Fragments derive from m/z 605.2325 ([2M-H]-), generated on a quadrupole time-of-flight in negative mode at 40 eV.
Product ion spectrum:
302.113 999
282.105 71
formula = C13H16F3N3O2
fragments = 302.113 C13H15F3N3O2-
